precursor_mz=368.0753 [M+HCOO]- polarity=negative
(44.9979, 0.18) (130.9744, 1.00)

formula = C14H17N3O2S2
smiles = O(CC)c1ccc(NC(=O)CCSc2nnc(C)s2)cc1
instrument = Orbitrap ID-X
collision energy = NCE 20
